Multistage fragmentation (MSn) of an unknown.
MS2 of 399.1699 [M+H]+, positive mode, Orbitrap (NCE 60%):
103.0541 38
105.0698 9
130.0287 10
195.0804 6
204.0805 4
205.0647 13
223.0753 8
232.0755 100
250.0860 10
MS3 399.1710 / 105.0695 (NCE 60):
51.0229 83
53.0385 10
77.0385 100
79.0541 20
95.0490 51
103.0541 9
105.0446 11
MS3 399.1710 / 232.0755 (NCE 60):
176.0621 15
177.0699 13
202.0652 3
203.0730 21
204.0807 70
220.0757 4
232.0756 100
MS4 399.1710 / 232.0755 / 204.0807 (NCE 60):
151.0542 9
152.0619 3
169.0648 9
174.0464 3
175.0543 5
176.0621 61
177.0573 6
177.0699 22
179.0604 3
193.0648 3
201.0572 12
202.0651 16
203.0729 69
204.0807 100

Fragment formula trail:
C25H23N2O3+, minus C17H14N2O3 gives C8H9+
C25H23N2O3+, minus C9H13NO2 gives C16H10NO+, minus CO gives C15H10N+
1. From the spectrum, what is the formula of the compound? C25H22N2O3
2. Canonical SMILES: O=C(NCCc1ccccc1)C(Cc1ccccc1)N1C(=O)c2ccccc2C1=O
